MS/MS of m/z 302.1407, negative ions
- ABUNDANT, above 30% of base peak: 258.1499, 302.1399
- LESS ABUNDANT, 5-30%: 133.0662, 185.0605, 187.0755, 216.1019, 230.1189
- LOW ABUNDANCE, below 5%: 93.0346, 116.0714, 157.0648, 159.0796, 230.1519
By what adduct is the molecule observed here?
[M-H]-
Which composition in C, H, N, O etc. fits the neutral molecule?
C17H21NO4
Key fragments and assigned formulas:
258.1499 C16H20NO2-; 185.0605 C12H9O2-; 133.0662 C9H9O-
Which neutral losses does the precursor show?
CO2 (carbon dioxide) to 258.1499
Elucidated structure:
CC(C)N(CC(=O)O)C(=O)C1CC12CCOc1ccccc12
MS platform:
Bruker timsTOF Pro 2
CE:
20 eV
CCS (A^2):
174.2
